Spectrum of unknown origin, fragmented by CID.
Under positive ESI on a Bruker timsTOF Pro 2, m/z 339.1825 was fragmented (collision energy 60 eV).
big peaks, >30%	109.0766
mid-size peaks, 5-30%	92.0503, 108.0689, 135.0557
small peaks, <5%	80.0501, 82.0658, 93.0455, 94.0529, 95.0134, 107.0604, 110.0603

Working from [M+H]+: M = 339.1825 - 1.0073 = 338.1752 Da.
37 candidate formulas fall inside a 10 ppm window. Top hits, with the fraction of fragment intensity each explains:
C16H23FN4O3 -0.6 ppm, 100%
C17H27N2O3P -2.1 ppm, 100%
C19H22N4O2 +2.8 ppm, 100%
C14H23ClN8 +5.3 ppm, 100%
Candidates C19H22N4O2 and C14H23ClN8 explain the spectrum equally; C19H22N4O2 is correct (+2.8 ppm, RDBE 11).
Product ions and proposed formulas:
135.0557 C7H7N2O+, loss of C12H16N2O
109.0766 C6H9N2+, loss of C13H14N2O2
108.0689 C6H8N2+, loss of C13H15N2O2
93.0455 C5H5N2+, loss of C14H18N2O2
92.0503 C6H6N+, loss of C13H17N3O2
Explained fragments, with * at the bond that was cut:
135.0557 *C(=O)Nc1ccncc1C
109.0766 *Nc1ccncc1C
108.0689 *Nc1ccncc1C
93.0455 *Nc1ccncc1*
So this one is 3-(3-methylpyridin-4-yl)-1-({4-[(2-oxopyrrolidin-1-yl)methyl]phenyl}methyl)urea, C19H22N4O2, with SMILES C1CCC(=O)N1Cc1ccc(CNC(=O)Nc2ccncc2C)cc1.
